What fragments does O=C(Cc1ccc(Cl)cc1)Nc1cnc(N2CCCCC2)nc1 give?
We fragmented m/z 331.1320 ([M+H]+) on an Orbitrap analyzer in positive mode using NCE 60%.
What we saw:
**intense (30-100%)** 123.066 [C5H7N4+], 275.070 [C13H12ClN4O+], 329.117
**moderate (5-30%)** 96.056 [C4H6N3+], 111.066, 125.015 [C7H6Cl+], 301.085 [C15H14ClN4O+], 331.132 [C17H20ClN4O+]
